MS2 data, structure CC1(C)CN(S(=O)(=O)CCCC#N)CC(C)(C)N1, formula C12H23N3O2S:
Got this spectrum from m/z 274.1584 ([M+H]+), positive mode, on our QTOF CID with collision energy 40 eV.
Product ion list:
> 30 %: 70.0657 [C4H8N+] / 82.0655 [C5H8N+] / 85.0891 [C5H11N+] / 98.0967 [C6H12N+] / 110.0967 [C7H12N+]. 5–30 %: 84.0811 [C5H10N+] / 96.0812 [C6H10N+] / 108.0812 [C7H10N+] / 124.1126 [C8H14N+] / 125.1200 [C8H15N+] / 126.1273 [C8H16N+] / 127.1236 [C7H15N2+].
CCS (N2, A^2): 160.9
